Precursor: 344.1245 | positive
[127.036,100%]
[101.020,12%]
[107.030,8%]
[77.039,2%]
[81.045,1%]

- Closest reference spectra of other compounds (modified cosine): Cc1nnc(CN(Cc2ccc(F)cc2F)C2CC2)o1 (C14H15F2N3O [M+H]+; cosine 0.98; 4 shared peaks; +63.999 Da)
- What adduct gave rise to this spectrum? [M+H]+
- Elemental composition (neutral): C15H19F2N3O2S
- Give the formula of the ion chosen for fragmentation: C15H20F2N3O2S+
- Assigned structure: c1c(S(=O)(=O)N(CC)Cc2ccc(F)c(F)c2)ncn1C(C)C
- Annotated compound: N-[(3,4-difluorophenyl)methyl]-N-ethyl-1-(propan-2-yl)-1H-imidazole-4-sulfonamide
- Instrument: Bruker timsTOF Pro 2
- Which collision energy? 60 eV
- Collision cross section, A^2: 170.3
